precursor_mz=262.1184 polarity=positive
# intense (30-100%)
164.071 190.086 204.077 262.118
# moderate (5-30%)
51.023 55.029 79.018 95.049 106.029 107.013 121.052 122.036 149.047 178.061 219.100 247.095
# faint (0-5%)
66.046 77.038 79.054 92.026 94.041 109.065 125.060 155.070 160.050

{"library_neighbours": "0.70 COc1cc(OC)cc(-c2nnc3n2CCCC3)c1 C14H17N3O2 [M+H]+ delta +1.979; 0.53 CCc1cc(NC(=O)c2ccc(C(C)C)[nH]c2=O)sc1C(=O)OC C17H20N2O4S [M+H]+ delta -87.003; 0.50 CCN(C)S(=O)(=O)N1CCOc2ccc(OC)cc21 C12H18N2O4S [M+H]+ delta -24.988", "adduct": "[M+H]+", "candidate_formulas": "C13H15N3O3 (-0.8 ppm), C10H19ClF3NO (+1.5 ppm), C8H15F4N3O2 (+4.2 ppm), C8H18F3N3OS (-4.4 ppm); 8 CHNOPSFCl formulas within 5 ppm", "formula": "C13H15N3O3", "smiles": "COc1cc(OC)cc(-c2nnc3n2CCOC3)c1", "instrument": "Orbitrap ID-X, MSn scans merged into one pseudo-MS2", "collision_energy": "stepped or merged NCE 20/40/45/60"}
